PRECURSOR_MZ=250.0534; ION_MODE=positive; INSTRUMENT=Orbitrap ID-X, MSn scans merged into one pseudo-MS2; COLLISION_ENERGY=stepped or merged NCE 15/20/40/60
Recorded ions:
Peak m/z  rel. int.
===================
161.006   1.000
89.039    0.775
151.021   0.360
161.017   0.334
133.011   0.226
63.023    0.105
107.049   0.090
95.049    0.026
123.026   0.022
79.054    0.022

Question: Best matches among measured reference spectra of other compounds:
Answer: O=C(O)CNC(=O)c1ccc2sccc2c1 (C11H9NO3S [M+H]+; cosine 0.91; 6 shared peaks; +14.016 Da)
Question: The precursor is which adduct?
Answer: [M+H]+
Question: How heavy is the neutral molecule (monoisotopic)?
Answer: 249.0460
Question: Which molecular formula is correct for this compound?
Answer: C12H11NO3S
Question: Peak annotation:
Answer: 161.006 C9H5OS+; 133.011 C8H5S+
Question: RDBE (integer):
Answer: 8
Question: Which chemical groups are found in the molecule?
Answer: carboxylic acid, amide, benzene ring, thiophene
Question: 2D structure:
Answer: CC(NC(=O)c1ccc2sccc2c1)C(=O)O
